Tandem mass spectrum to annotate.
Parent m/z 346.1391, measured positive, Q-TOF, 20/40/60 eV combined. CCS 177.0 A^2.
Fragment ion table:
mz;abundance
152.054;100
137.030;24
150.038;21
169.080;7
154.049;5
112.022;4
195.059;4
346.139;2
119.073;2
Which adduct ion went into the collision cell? [M+H]+. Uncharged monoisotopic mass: 345.1311. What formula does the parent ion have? C18H21FN3OS+. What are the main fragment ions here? 195.059 C9H11N2OS+, 137.030 C7H7NS+, 112.022 C5H6NS+. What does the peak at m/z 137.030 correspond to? C7H7NS+. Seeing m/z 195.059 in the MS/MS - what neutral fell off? C9H10FN. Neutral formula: C18H20FN3OS. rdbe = 10. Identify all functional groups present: urea, benzene ring, thiazole, aryl fluoride. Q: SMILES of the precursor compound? Cc1csc(C(NC(=O)NC2(c3ccccc3F)CC2)C2CC2)n1.
